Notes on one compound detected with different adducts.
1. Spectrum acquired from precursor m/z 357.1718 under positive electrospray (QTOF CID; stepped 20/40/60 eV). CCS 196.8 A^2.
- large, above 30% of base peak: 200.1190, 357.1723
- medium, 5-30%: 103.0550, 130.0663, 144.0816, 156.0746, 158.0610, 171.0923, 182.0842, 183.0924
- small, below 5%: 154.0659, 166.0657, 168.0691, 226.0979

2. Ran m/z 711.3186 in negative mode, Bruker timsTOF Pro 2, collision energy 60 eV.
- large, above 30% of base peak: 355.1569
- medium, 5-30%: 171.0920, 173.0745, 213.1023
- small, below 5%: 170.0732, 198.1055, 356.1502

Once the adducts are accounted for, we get 356.1645 from 357.1718 as [M+H]+, 356.1629 from 711.3186 as [2M-H]-.
- Formula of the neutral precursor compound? C22H20N4O
- Exercise: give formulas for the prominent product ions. from the [2M-H]- precursor, 355.1569 C22H19N4O-, 213.1023 C13H13N2O-, 198.1055 C12H12N3-, 171.0920 C11H11N2-, 170.0732 C10H8N3-
- Best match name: 6-methyl-2-{1-phenyl-1H,4H,5H,6H,7H-pyrazolo[4,3-c]pyridine-5-carbonyl}-1H-indole
- SMILES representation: O=C(c1cc2ccc(C)cc2[nH]1)N1CCc2c(cnn2-c2ccccc2)C1
